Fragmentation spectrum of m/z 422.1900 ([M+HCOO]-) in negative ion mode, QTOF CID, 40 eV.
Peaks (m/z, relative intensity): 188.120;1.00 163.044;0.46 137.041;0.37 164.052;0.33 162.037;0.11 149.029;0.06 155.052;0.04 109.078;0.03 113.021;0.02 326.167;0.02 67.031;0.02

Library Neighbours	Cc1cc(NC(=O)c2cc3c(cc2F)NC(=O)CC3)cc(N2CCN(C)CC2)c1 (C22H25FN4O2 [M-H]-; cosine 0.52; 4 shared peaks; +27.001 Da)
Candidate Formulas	C20H25F2N3O2 (+0.8 ppm), C14H31Cl2F2N5 (-1.8 ppm), C18H33FNO2PS (-9.5 ppm); 58 CHNOPSFCl formulas within 10 ppm
Formula	C20H25F2N3O2
Fragments	188.120 C11H14N3-; 164.052 C9H7FNO-; 163.044 C9H6FNO-; 149.029 C8H4FNO-
Groups	amide, benzene ring, pyrazole, aryl fluoride
Smiles	CC(NC(=O)C1CCCOC1c1ccnn1C(C)C)c1ccc(F)cc1F
Name	(2R,3R)-N-[1-(2,4-difluorophenyl)ethyl]-2-[1-(propan-2-yl)-1H-pyrazol-5-yl]oxane-3-carboxamide
